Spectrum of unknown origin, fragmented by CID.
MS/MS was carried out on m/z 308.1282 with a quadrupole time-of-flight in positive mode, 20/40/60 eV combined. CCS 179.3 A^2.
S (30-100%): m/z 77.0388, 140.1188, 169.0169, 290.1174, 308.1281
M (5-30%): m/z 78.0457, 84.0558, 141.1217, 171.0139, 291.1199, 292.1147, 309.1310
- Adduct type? [M+H]+
- Formula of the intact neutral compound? C14H18ClN5O
- Substance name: N-(3-butyl-1H-pyrazol-5-yl)-4-chloro-3-cyclopropyl-1H-pyrazole-5-carboxamide
- Identify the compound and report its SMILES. CCCCc1cc(NC(=O)c2[nH]nc(C3CC3)c2Cl)[nH]n1
